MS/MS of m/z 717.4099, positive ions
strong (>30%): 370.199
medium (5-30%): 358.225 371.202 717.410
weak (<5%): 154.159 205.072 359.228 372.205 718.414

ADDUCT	[2M+Na]+
FORMULA	C20H29NO4
SMILES	CCOc1ccc(C(=O)N2CCCC2C2CCCCC2O)cc1OC
INSTRUMENT	Bruker timsTOF Pro 2
COLLISION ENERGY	20/40/60 eV combined
CCS	276.2
